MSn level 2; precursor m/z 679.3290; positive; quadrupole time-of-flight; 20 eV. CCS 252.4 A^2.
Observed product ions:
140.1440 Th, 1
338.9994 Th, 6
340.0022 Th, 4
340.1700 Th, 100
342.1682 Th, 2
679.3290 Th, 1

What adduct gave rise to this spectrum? [2M+H]+
Which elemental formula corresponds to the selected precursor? C32H51N6O6S2+
What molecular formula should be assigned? C16H25N3O3S
Index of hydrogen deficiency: 6
SMILES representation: CC(C)C1N(C(=O)c2[nH]c(C)c(S(N)(=O)=O)c2C)CC12CCC2
